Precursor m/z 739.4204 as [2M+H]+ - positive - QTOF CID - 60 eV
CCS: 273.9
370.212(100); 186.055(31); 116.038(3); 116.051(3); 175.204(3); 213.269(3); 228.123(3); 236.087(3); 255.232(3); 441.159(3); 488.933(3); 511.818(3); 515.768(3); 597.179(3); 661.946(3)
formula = C21H27N3O3
smiles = COc1cnc2ccccc2c1C(=O)N1CCC(N2CCCOCC2)CC1
